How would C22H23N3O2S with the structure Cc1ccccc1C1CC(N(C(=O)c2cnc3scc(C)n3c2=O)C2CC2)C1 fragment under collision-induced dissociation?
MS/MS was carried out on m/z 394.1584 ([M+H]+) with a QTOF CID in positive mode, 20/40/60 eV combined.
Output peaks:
[98.007, 2]; [125.018, 48] [C5H5N2S+]; [145.102, 6] [C11H13+]; [193.007, 100] [C8H5N2O2S+]; [250.065, 3]; [394.160, 5] [C22H24N3O2S+]
